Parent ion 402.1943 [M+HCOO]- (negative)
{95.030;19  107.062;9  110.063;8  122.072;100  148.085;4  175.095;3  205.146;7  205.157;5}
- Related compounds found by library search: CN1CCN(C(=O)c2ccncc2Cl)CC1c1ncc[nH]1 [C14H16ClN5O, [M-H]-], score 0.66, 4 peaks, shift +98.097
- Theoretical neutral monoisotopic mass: 357.1965
- Which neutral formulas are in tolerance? C19H32FNS2 (+0.2 ppm), C15H29F2NO6 (-0.6 ppm), C19H24FN5O (-1.1 ppm), C16H33F2NOS2 (-3.0 ppm), C17H29FN3O2P (-5.7 ppm); 38 CHNOPSFCl formulas within 10 ppm
- Provide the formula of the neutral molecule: C19H24FN5O
- Molecular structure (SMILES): n1c(C)cc(N2CCC(NC(=O)NCc3ccc(F)cc3)CC2)nc1C
- Instrument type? Bruker timsTOF Pro 2
- CE: 60 eV
- Collision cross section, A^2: 208.6
